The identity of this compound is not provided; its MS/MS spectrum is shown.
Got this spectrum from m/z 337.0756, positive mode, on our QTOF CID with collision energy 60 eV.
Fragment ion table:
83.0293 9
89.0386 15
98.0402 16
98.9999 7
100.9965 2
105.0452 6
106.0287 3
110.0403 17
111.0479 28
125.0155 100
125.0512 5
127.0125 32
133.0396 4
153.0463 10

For [M+H]+ the neutral molecule weighs 337.0756 - 1.0073 = 336.0683.
Within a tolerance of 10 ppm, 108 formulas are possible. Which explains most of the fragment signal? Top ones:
C11H11F3N4O5 +0.5 ppm, 100%
C16H14ClFN2O3 +1.9 ppm, 100%
C9H16N6O4S2 +2.6 ppm, 100%
C12H7F3N8O -3.5 ppm, 100%
C14H10F2N4O4 +3.9 ppm, 100%
Candidates C16H14ClFN2O3 and C11H11F3N4O5 explain the spectrum equally; C16H14ClFN2O3 is correct (+1.9 ppm, RDBE 10).
Reading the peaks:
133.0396 C7H5N2O+, loss of C9H10ClFO2
125.0512 C6H6FN2+, loss of C10H9ClO3
125.0155 C7H6Cl+, loss of C9H9FN2O3; chlorobenzyl
111.0479 C6H6FN+, loss of C10H9ClNO3
110.0403 C6H5FN+, loss of C10H10ClNO3
105.0452 C6H5N2+, loss of C10H10ClFO3
89.0386 C7H5+, loss of C9H10ClFN2O3
Here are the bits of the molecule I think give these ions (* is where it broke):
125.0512 *Nc1ccc(F)c(N*)c1
125.0155 *Cc1ccc(Cl)cc1
89.0386 *Cc1ccc(*)cc1
Conclusion: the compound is COC(=O)Nc1cc(NC(=O)Cc2ccc(Cl)cc2)ccc1F, formula C16H14ClFN2O3.
